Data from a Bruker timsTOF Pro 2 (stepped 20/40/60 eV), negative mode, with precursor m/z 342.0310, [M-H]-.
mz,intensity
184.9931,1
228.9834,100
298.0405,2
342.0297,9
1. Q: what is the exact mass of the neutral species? 343.0378
2. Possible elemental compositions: C15H15Cl2NO4 (+1.4 ppm), C11H16ClF2N3OS2 (-2.5 ppm), C12H11FN3O6P (+3.9 ppm), C13H13NO8S (+6.1 ppm), C18H11ClFNO3 (-8.4 ppm); 112 CHNOPSFCl formulas within 10 ppm
3. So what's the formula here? C15H15Cl2NO4
4. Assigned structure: O=C(O)C1COCCN1C(=O)C1CC1c1cccc(Cl)c1Cl
